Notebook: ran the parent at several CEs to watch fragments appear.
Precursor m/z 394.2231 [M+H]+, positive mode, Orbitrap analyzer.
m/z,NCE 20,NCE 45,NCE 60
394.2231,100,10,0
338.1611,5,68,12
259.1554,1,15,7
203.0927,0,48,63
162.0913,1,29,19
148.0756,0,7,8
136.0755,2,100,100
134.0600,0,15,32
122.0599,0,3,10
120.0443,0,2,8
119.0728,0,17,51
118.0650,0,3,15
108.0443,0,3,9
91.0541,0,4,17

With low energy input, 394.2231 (C22H28N5O2+) is the prominent product ion; with high energy input, 136.0755 (C8H10NO+) is.
Fragments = 338.1611 C18H20N5O2+, 259.1554 C14H19N4O+, 203.0927 C10H11N4O+, 162.0913 C10H12NO+, 136.0755 C8H10NO+, 134.0600 C8H8NO+, 119.0728 C8H9N+, 118.0650 C8H8N+
Formula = C22H27N5O2
Smiles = n1(-c2ccc(N3CCN(c4ccc(O)cc4)CC3)cc2)cnn(C(C)CC)c1=O
